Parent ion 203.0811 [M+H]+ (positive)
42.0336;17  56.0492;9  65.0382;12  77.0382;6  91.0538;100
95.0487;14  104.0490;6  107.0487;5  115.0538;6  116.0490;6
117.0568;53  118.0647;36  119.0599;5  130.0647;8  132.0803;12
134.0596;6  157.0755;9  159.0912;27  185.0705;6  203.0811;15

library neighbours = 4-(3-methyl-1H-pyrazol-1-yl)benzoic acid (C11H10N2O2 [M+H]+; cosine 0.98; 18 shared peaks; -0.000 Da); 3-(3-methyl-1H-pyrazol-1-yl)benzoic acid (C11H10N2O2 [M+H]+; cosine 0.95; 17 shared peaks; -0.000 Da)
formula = C11H10N2O2
fragments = 185.0705 C11H9N2O+, 159.0912 C10H11N2+, 157.0755 C10H9N2+, 107.0487 C7H7O+, 95.0487 C6H7O+, 77.0382 C6H5+
neutral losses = H2O (water) to 185.0705; CO2 (carbon dioxide) to 159.0912; CH2O2 (formic acid (or H2O + CO)) to 157.0755
groups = carboxylic acid, benzene ring, pyrazole
smiles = Cc1ccnn1-c1ccc(C(=O)O)cc1
instrument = Orbitrap ID-X
collision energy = NCE 45%
